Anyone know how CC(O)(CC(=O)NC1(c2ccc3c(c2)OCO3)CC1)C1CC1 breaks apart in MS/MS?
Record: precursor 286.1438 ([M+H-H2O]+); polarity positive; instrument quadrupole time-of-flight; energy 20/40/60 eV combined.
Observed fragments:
77.0395[18%]
83.0865[3%]
103.0550[100%]
131.0500[73%]
161.0604[29%]
178.0872[78%]
204.0664[6%]
286.1451[7%]
Ion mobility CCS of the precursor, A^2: 166.8
